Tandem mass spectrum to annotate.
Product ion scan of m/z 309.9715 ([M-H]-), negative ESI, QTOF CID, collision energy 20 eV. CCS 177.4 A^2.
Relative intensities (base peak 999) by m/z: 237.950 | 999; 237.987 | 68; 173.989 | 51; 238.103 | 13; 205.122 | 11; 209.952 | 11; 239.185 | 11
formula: C10H11Cl2NO4S
smiles: Clc1ccc(Cl)c(S(=O)(=O)N(C)CCC(=O)O)c1
